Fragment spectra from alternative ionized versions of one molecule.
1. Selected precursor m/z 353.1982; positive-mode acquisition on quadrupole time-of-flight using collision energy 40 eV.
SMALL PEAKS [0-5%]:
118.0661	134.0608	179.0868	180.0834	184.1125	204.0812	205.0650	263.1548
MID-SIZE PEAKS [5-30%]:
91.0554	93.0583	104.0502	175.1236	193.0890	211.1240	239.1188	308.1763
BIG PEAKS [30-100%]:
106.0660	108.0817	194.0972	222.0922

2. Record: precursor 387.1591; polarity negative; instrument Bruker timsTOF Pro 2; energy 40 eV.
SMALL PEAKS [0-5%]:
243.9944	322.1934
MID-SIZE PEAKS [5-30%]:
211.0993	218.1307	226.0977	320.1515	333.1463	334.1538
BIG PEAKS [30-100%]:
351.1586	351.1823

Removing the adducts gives 352.1909 from 353.1982 as [M+H]+; 352.1897 from 387.1591 as [M+Cl]-.
Which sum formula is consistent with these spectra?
C20H24N4O2
Interpreted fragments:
from the [M+H]+ precursor, 308.1763 C19H22N3O+, 222.0922 C15H12NO+, 194.0972 C14H12N+, 108.0817 C7H10N+, 106.0660 C7H8N+
Can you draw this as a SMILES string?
NC(=O)C1CCCN1Cc1cccc(NC(=O)C(N)c2ccccc2)c1
